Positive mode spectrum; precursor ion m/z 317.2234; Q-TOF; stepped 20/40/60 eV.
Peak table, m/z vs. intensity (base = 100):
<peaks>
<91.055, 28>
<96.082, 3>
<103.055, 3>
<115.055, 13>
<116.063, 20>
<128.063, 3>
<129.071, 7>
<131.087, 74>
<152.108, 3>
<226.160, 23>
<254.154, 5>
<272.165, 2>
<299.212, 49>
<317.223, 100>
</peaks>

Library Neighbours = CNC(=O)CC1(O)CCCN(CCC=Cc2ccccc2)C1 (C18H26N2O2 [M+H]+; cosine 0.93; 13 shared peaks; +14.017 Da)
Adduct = [M+H]+
Candidate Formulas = C18H33ClO2 (-2.5 ppm), C19H28N2O2 (+3.3 ppm), C14H29ClN6 (+6.0 ppm); 13 CHNOPSFCl formulas within 10 ppm
Formula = C19H28N2O2
Fragments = 299.212 C19H27N2O+, 226.160 C16H20N+, 131.087 C10H11+, 116.063 C9H8+, 91.055 C7H7+
Neutral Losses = H2O (water) to 299.212
Diagnostic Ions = 91.055 = benzyl/tropylium
Smiles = c1cc(CN2CCCC(O)(CC(=O)N(C)C)C2)cc(C2CC2)c1
